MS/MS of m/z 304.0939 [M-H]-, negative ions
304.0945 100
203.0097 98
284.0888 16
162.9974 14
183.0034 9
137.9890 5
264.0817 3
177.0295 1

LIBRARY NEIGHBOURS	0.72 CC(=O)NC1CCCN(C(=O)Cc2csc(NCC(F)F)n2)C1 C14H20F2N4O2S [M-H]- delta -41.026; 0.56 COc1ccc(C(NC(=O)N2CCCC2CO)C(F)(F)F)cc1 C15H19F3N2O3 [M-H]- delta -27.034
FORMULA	C12H17F2N3O2S
FRAGMENTS	284.0888 C12H15FN3O2S-, 203.0097 C7H5F2N2OS-, 183.0034 C7H4FN2OS-, 162.9974 C7H3N2OS-, 137.9890 C5H2N2OS-
SMILES	O=C(Cc1csc(NCC(F)F)n1)N1CCCC(O)C1
INSTRUMENT	Bruker timsTOF Pro 2
COLLISION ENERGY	20 eV
CCS	163.4
